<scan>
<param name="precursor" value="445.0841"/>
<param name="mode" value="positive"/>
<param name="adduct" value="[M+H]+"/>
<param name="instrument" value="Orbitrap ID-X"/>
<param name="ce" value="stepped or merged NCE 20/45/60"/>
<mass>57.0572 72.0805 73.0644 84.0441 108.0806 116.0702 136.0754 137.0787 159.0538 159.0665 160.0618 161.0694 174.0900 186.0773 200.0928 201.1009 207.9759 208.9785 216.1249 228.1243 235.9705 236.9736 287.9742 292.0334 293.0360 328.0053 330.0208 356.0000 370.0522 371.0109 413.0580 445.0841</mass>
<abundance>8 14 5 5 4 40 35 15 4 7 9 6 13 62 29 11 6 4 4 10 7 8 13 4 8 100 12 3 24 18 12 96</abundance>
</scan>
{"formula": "C15H21IN6O2", "smiles": "COC(=O)NC(C)CNc1nccc(-c2cn(C(C)C)nc2I)n1"}
